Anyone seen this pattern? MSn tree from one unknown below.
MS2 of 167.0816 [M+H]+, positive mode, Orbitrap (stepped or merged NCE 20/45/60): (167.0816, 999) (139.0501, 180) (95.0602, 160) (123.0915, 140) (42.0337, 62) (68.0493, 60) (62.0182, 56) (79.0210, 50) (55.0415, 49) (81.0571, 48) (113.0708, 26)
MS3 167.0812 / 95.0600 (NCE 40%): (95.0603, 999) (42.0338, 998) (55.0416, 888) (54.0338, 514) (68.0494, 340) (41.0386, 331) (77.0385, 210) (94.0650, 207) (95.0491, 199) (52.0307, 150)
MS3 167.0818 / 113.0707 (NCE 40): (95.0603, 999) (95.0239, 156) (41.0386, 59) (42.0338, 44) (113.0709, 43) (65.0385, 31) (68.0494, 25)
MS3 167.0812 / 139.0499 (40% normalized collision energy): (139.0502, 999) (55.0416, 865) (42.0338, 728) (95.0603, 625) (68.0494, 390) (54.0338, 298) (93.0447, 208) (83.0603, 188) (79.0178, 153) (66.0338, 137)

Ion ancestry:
C8H11N2O2+, minus C3H4O2 gives C5H7N2+
C8H11N2O2+, minus C3H2O gives C5H9N2O+
C8H11N2O2+, minus C2H4 gives C6H7N2O2+
formula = C8H10N2O2
smiles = Cn1nc2c(c1C(=O)O)CCC2
